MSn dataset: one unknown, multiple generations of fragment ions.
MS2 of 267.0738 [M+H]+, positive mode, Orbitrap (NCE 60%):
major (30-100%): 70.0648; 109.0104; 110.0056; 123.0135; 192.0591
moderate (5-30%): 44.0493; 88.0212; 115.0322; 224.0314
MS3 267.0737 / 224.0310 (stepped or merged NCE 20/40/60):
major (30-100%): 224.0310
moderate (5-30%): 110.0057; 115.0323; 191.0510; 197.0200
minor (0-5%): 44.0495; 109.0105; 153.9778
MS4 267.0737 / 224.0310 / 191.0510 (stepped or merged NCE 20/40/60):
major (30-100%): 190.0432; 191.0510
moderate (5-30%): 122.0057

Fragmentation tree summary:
C11H15N4S2+, minus C2H5N gives C9H10N3S2+, minus HS gives C9H9N3S+
Assigned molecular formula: C11H14N4S2
Structure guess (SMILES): c1csc(C2=NN=C(N3CCNCC3)SC2)c1
Any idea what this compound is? ZERENEX ZXG007313
